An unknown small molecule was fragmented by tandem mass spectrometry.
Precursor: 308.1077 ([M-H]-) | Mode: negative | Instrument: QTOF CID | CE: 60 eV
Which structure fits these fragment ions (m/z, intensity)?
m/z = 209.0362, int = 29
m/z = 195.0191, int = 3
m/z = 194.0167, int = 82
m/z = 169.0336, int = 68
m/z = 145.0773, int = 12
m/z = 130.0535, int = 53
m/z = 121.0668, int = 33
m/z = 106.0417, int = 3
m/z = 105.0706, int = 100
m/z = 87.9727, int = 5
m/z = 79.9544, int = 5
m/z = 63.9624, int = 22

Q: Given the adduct [M-H]-, what is the neutral mass? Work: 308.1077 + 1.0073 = 309.1150 Da.
Of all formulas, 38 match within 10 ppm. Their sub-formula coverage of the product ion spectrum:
C12H13F2N7O 0.0 ppm, 85%
C14H19N3O3S +0.9 ppm, 91%
C8H20N7O2PS +4.2 ppm, 91%
Candidate C14H19N3O3S preferred (+0.9 ppm, RDBE 7); candidates such as C8H20N7O2PS achieve the same coverage only with more heteroatom kinds.
Top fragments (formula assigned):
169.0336 C8H9O2S-, loss of C6H9N3O
105.0706 C8H9-, loss of C6H9N3O3S
63.9624 O2S-, loss of C14H18N3O
Top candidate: N-(5-tert-butyl-1,2,4-oxadiazol-3-yl)-4-ethylbenzene-1-sulfonamide, C14H19N3O3S, SMILES O=S(=O)(Nc1noc(C(C)(C)C)n1)c1ccc(CC)cc1
